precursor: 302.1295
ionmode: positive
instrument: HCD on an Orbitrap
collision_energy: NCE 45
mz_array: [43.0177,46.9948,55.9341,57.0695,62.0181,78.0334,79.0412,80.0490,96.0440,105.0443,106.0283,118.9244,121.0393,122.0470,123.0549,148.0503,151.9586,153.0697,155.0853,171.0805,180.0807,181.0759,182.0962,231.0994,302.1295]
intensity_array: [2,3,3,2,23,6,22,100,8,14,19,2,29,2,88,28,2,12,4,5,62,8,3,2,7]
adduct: [M+H]+
neutral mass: 301.1215
precursor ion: C19H16N3O+
fragments: 180.0807 C13H10N+; 123.0549 C6H7N2O+; 80.0490 C5H6N+
formula: C19H15N3O
rdbe: 14
groups: amide; benzene ring; pyridine
smiles: n1cccc(C(=O)NN=Cc2ccc3c4c(cccc24)CC3)c1
